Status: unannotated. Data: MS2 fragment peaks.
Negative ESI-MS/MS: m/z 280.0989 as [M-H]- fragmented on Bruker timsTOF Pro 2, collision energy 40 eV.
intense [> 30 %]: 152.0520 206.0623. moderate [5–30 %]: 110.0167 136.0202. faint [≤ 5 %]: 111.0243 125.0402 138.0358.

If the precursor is [M-H]-, then M = 280.0989 + 1.0073 = 281.1062 Da.
Formula: C14H16FNO4, -0.6 ppm, RDBE 7 (one of 26 candidates at 10 ppm).
Annotated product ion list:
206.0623 C11H9FNO2-, loss of C3H6O2 (methyl acetate or propionic acid)
152.0520 C8H7FNO-, loss of C6H8O3
What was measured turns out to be COc1ccc(C(C)NC(=O)C2(C(=O)O)CC2)cc1F, i.e. C14H16FNO4.
